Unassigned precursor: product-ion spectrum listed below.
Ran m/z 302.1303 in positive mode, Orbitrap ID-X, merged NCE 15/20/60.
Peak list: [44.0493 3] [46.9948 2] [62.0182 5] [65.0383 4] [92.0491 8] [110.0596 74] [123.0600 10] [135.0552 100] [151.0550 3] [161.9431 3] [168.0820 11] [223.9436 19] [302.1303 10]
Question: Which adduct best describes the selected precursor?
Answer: [M+H]+
Question: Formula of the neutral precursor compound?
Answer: C16H16FN3O2
Question: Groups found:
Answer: urea; benzene ring; pyridine; aryl fluoride
Question: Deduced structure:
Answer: O=C(NCc1ccccn1)N1CCOc2cccc(F)c2C1
